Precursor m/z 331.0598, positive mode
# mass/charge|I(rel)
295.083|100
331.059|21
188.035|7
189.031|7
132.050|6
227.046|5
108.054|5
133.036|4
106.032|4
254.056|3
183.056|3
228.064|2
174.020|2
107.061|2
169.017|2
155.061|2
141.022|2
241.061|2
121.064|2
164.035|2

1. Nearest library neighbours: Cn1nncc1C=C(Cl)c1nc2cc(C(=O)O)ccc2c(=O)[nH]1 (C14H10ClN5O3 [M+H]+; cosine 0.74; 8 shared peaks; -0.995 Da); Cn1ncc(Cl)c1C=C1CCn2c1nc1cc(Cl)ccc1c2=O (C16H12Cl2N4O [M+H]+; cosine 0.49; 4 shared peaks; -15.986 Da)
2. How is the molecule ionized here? [M+H]+
3. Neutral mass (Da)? 330.0520
4. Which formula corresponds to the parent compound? C15H11ClN4O3
5. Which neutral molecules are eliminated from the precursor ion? ClH (hydrogen chloride) to 295.083
6. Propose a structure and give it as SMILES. Cn1cnc(C=C(Cl)c2nc3cc(C(=O)O)ccc3c(=O)[nH]2)c1
7. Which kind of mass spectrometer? Bruker timsTOF Pro 2
8. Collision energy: 20/40/60 eV combined
9. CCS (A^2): 178.2
